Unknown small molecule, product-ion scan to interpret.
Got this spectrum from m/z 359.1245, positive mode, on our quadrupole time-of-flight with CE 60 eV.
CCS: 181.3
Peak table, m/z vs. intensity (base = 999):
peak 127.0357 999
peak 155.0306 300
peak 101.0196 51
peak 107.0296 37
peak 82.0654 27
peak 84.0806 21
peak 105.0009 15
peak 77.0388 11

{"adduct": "[M+H]+", "neutral_mass": "358.1163", "precursor_ion": "C16H21F2N2O3S+", "fragments": "155.0306 C8H5F2O+, 127.0357 C7H5F2+, 107.0296 C7H4F+", "diagnostic_ions": "84.0806 = tetrahydropyridinium (piperidine type)", "formula": "C16H20F2N2O3S", "rdbe": "7", "groups": "amide; sulfonamide; benzene ring; piperidine", "smiles": "O=C(NC1CCN(S(=O)(=O)C2CC2)CC1)c1ccc(C(F)F)cc1"}
